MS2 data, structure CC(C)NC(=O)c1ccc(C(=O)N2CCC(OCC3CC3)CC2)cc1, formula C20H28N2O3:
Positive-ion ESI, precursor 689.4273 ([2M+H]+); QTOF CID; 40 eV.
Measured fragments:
       mz        RA
 345.2184       100
 291.1707        44
 273.1612        16
 190.0869        11
Collision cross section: 288.7
